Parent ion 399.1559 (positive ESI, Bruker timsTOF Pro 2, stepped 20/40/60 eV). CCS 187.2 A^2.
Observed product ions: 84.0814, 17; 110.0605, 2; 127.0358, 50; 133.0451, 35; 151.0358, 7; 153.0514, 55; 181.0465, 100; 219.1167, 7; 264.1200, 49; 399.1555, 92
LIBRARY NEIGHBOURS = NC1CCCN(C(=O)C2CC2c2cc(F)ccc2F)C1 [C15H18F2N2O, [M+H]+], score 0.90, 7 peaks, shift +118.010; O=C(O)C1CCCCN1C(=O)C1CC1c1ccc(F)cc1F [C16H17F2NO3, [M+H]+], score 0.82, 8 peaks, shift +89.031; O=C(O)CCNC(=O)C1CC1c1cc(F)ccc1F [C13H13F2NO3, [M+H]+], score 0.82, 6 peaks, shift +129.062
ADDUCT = [M+H]+
FORMULA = C19H24F2N2O3S
GROUPS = amide, sulfone, tertiary amine, benzene ring, piperidine, aryl fluoride
SMILES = C1CN(C(=O)C2CC2c2c(F)cccc2F)CCC1N1CCS(=O)(=O)CC1
